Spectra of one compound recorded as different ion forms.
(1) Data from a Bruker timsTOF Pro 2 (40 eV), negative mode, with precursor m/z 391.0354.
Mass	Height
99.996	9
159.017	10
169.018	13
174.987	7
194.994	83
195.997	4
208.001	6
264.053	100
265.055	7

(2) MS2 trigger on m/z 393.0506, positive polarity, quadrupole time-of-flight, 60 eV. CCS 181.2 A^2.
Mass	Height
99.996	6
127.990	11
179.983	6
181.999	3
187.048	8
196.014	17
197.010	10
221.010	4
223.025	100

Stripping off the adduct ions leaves 392.0427 from 391.0354 as [M-H]-; 392.0433 from 393.0506 as [M+H]+.
Question: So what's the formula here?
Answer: C15H13Cl2F3N4O
Question: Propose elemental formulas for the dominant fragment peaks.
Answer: from the [M-H]- precursor, 264.053 C10H10ClF3N3-; 194.994 C6H3ClF3N2-; 169.018 C7H6ClN2O-; 159.017 C6H2F3N2-; 99.996 C4H3ClN-
Question: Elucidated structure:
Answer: O=C(c1cc(Cl)c[nH]1)N1CCN(c2ncc(C(F)(F)F)cc2Cl)CC1
